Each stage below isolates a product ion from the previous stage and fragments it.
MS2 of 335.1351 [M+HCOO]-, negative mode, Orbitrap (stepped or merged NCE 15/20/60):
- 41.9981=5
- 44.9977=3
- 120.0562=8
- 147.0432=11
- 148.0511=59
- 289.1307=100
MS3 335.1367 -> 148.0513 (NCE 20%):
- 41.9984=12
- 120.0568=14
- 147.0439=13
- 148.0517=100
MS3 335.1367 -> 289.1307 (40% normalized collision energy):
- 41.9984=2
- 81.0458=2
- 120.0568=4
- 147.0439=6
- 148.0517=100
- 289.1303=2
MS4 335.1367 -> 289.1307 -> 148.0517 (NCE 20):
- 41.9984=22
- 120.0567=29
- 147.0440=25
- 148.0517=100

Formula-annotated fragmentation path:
C15H19N4O5- -(C8H13NO4)-> C7H6N3O-
C15H19N4O5- -(CH2O2)-> C14H17N4O3- -(C7H11NO2)-> C7H6N3O-
Give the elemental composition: C14H18N4O3. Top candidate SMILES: N1(CC(=O)Nc2ccc3[nH]c(=O)[nH]c3c2)CCCC1CO.
